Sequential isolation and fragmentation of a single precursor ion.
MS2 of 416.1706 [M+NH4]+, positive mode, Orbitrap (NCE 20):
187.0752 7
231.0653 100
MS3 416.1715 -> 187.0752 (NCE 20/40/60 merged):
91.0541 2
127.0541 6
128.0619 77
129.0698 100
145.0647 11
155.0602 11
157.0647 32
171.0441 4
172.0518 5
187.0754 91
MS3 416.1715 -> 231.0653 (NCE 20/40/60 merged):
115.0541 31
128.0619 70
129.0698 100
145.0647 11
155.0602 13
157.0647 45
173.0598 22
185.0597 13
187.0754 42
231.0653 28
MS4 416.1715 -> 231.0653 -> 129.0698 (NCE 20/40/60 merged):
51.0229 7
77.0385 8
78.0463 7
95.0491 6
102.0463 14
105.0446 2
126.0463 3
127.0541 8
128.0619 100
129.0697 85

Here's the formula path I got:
C22H26NO7+ -(C10H15NO5)-> C12H11O2+
C22H26NO7+ -(C9H15NO3)-> C13H11O4+ -(C3H2O4)-> C10H9+
1. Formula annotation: C22H22O7
2. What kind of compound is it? Lignan lactones
3. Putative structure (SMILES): C1(c2cc(OC)c(OC)c(OC)c2)c2cc3c(cc2CC2COC(=O)C21)OCO3
4. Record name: Deoxypodophyllotoxin
